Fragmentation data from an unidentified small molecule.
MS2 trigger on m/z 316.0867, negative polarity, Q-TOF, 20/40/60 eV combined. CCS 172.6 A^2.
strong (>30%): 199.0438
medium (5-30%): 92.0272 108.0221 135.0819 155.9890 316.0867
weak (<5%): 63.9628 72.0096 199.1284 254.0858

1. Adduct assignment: [M-H]-
2. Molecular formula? C13H19NO6S
3. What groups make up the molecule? carboxylic acid, alcohol, sulfonamide, benzene ring
4. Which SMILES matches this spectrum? CC(C)Oc1ccc(S(=O)(=O)NC(C(=O)O)C(C)O)cc1
